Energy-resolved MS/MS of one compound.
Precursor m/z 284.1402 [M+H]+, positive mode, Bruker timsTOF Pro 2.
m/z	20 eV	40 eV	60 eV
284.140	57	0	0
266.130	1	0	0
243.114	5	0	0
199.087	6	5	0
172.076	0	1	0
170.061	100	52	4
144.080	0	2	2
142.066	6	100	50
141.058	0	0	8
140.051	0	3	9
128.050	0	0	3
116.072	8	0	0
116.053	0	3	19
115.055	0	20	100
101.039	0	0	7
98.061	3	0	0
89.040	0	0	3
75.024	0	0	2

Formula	C16H17N3O2
Smiles	CC(=O)NC1CN(C(=O)c2cc3ccccc3nc2C)C1
